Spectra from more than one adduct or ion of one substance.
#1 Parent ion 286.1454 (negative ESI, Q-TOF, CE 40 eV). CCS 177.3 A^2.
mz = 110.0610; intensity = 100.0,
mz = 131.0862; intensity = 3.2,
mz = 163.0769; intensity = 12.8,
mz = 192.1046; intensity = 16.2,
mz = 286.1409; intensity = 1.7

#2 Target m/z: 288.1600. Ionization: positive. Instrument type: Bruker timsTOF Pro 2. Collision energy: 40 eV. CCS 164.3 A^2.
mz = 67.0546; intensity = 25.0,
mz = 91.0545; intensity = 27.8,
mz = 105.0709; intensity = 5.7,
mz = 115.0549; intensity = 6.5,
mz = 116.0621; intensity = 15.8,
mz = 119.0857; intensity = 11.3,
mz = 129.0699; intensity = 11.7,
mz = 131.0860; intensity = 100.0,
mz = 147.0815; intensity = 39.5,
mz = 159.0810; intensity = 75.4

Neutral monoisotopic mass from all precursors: 287.1527 from 286.1454 as [M-H]-; 287.1527 from 288.1600 as [M+H]+.
- Determine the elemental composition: C17H21NO3
- Annotate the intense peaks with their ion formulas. from the [M-H]- precursor, 192.1046 C11H14NO2-, 163.0769 C10H11O2-, 131.0862 C10H11-, 110.0610 C6H8NO-
- Suggested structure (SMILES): Cc1cccc(CC(CNC(=O)C2CC=CC2)C(=O)O)c1
